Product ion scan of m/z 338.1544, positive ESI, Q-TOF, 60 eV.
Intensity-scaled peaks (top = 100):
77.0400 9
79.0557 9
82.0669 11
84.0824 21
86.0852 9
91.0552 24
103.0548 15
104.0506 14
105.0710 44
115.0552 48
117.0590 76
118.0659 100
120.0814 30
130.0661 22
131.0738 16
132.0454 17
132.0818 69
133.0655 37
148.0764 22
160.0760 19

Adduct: [M+H]+
Formula: C16H23N3O3S
Groups: lactam, tertiary amine, sulfonamide, benzene ring, pyrrolidine
Smiles: C1CN(S(=O)(=O)c2ccc3c(c2)CCCC(=O)N3)CC1N(C)C
